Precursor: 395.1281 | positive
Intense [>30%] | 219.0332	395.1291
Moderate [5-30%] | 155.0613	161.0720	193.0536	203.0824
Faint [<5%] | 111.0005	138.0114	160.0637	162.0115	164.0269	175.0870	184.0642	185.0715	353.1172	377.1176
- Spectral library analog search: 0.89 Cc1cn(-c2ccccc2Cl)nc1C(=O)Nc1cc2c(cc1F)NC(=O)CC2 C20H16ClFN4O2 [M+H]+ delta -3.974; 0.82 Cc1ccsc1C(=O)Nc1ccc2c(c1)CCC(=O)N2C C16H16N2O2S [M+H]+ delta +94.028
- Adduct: [M+H]+
- Monoisotopic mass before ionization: 394.1197
- Formulas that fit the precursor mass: C16H22ClF3N4S (+0.6 ppm), C21H19ClN4O2 (+3.0 ppm), C10H25Cl2FN8OS (-6.3 ppm); 174 CHNOPSFCl formulas within 10 ppm
- So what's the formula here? C21H19ClN4O2
- Top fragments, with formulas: 219.0332 C11H8ClN2O+; 193.0536 C10H10ClN2+; 155.0613 C10H7N2+
- Which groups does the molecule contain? amide, lactam, benzene ring, pyrazole, aryl chloride
- SMILES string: Cc1cn(-c2ccccc2Cl)nc1C(=O)Nc1ccc2c(c1)CCC(=O)N2C
- MS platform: Bruker timsTOF Pro 2
- Which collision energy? 20/40/60 eV combined
- CCS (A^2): 207.2
